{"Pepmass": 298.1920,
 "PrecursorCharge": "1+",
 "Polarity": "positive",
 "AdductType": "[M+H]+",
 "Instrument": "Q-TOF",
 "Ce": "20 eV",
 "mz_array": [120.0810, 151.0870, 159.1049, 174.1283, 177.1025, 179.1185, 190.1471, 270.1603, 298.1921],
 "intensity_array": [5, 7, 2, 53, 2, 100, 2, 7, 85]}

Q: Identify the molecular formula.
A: C18H23N3O
Q: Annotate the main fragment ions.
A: 179.1185 C10H15N2O+; 174.1283 C12H16N+; 151.0870 C8H11N2O+
Q: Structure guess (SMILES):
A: CCC1CN(C)c2ccccc2CN1C(=O)C1(C#N)CCC1
